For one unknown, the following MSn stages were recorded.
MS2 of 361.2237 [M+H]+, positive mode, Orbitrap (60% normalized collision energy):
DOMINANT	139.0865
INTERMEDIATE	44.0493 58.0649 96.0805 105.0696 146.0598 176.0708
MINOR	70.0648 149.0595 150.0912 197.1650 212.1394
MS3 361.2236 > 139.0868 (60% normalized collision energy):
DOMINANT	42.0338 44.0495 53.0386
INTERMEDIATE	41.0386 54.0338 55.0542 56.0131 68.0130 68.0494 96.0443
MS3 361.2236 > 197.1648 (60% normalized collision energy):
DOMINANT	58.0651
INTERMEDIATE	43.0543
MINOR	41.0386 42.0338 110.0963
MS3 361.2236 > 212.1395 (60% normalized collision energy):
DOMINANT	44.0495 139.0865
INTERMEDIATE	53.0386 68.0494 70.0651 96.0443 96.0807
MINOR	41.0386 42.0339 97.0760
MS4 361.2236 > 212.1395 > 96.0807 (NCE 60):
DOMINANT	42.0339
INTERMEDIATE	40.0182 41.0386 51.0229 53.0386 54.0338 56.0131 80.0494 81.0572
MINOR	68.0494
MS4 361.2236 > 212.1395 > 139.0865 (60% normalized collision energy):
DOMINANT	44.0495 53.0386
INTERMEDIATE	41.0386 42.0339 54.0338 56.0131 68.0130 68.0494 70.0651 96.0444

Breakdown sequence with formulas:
C19H29N4O3+ -(C12H18N2O2)-> C7H11N2O+
C19H29N4O3+ -(C9H11NO)-> C10H18N3O2+ -(C4H8N2O2)-> C6H10N+
C19H29N4O3+ -(C9H11NO)-> C10H18N3O2+ -(C3H7NO)-> C7H11N2O+
{"formula": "C19H28N4O3", "smiles": "COc1cccc2c1CN(C(=O)NC1CCN(CC(=O)N(C)C)CC1)C2"}
